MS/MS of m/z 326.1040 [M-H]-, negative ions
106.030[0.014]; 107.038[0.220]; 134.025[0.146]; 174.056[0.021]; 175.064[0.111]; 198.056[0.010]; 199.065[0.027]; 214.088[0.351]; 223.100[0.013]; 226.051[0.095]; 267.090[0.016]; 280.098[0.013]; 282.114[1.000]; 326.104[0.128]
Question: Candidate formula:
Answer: C18H17NO5
Question: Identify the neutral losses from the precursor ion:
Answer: CO2 (carbon dioxide) to 282.114
Question: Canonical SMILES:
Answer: COc1cccc(Oc2ccc(NC(=O)C3(C(=O)O)CC3)cc2)c1
Question: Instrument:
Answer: Bruker timsTOF Pro 2
Question: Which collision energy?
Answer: stepped 20/40/60 eV
Question: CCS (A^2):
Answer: 187.4
